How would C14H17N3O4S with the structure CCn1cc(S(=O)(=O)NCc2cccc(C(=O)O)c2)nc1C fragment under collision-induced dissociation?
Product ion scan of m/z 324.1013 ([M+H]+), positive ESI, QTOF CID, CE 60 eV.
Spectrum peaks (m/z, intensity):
Ion m/z | Relative | annotation
--- | --- | ---
77.0392 | 85 | C6H5+
79.0548 | 33 | C6H7+
89.0392 | 23 | C7H5+
91.0549 | 20 | C7H7+
107.0496 | 39 | C7H7O+
110.0837 | 3 | C6H10N2+
117.0341 | 6 | C8H5O+
135.0445 | 100 | C8H7O2+
